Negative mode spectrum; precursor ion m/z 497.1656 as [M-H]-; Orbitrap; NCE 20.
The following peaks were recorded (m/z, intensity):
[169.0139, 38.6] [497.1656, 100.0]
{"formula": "C23H30O12", "precursor_ion": "C23H29O12-", "fragments": "169.0139 C7H5O5-", "diagnostic_ions": "169.0139 = gallate", "class": "Hydrolyzable tannins", "groups": "carboxylic acid; ester; phenol; alcohol; glycoside; benzene ring", "name": "cypellocarpin A", "smiles": "CC(C)(O)C1CC=C(C(=O)OCC2OC(Oc3cc(C(=O)O)cc(O)c3O)C(O)C(O)C2O)CC1"}
